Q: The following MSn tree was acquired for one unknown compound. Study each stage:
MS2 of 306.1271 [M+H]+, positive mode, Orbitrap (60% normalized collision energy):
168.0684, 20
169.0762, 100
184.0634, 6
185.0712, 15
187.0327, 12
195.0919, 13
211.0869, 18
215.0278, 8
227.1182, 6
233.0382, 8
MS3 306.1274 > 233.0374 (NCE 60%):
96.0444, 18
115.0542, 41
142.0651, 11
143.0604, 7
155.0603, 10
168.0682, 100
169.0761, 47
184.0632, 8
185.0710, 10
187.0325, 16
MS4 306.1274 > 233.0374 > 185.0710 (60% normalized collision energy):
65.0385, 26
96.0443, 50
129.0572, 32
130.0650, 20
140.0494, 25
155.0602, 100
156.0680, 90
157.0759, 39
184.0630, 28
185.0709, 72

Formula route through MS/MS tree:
C15H20N3O2S+ -(C4H11N)-> C11H9N2O2S+ -(OS)-> C11H9N2O+
Which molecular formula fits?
C15H19N3O2S
What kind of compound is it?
Pyridinesulfonamides
Identify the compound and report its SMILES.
CNS(=O)(=O)c1cccnc1Nc1cccc(C(C)C)c1
